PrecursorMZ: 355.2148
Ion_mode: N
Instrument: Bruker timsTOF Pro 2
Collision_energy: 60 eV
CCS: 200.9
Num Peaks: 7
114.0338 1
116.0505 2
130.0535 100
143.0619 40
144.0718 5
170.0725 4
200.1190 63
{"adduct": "[M-H]-", "formula": "C20H28N4O2", "smiles": "O=C(NCCC1CCCOC1)N1CCN(c2cccc3[nH]ccc23)CC1"}
